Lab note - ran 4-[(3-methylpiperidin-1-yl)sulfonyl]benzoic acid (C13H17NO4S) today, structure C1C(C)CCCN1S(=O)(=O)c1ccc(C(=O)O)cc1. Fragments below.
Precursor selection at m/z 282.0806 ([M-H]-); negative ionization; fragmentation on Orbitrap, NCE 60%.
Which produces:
{"mz_array": [63.9620, 64.9698, 162.0592, 139.9935], "intensity_array": [100, 60, 54, 46], "assignment": ["O2S-", "HO2S-", "C6H12NO2S-", "C6H4O2S-"]}
